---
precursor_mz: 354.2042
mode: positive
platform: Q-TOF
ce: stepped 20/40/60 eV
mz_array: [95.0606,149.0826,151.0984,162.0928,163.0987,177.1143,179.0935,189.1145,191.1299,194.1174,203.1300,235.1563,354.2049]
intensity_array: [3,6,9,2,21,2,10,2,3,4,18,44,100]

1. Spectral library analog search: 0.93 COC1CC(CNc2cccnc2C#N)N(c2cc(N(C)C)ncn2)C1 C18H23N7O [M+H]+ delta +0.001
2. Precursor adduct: [M+H]+
3. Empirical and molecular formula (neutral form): C18H23N7O
4. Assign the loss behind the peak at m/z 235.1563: C6H5N3
5. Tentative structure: n1cnc(N2CC(OC)CC2CNc2ccc(C#N)nc2)cc1N(C)C
